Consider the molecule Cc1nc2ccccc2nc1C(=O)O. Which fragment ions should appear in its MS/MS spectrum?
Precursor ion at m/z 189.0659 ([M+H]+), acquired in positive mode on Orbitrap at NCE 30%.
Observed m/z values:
MAJOR [> 30 %]: m/z 143.0600 [C9H7N2+] 145.0756 [C9H9N2+]
MODERATE [5–30 %]: m/z 118.0648
MINOR [≤ 5 %]: m/z 92.0491 189.0657 [C10H9N2O2+]
